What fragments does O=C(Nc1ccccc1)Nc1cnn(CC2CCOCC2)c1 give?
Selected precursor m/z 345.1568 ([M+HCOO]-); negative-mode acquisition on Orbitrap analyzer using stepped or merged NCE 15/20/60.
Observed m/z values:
peaks = [(44.998, 19), (92.050, 84, "C6H6N-"), (108.020, 16, "C4H2N3O-"), (180.113, 6, "C9H14N3O-"), (206.093, 2, "C10H12N3O2-"), (224.103, 12), (299.151, 100, "C16H19N4O2-")]
